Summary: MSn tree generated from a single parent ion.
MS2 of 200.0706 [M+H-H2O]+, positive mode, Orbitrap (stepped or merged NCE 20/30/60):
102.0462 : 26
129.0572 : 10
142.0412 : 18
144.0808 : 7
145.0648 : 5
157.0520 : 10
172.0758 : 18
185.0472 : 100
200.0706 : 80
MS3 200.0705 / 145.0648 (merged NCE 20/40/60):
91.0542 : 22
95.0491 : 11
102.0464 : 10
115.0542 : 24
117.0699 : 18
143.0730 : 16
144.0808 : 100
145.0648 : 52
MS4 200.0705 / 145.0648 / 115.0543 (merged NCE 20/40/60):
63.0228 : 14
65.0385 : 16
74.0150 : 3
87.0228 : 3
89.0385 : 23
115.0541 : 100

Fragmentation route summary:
C12H10NO2+, minus C2HNO gives C10H9O+, minus CH2O gives C9H7+
formula: C12H11NO3
smiles: COc1ccccc1-c1c[nH]cc1C(=O)O
